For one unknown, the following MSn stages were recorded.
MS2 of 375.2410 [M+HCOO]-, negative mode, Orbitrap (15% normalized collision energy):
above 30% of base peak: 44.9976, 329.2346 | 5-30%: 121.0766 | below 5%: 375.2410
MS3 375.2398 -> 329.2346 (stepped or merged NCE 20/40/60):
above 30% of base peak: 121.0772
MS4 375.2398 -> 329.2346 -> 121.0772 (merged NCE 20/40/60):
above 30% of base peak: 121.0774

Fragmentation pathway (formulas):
C20H31N4O3- -(CH2O2)-> C19H29N4O- -(C12H20N2O)-> C7H9N2-
formula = C19H30N4O
smiles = Cc1ccc(NC(=O)NCC2CCCN2C2CCCCC2)c(C)n1
